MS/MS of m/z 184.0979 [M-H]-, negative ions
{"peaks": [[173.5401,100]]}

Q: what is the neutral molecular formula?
C9H15NO3
Which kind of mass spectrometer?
Orbitrap ID-X
Energy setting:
NCE 60
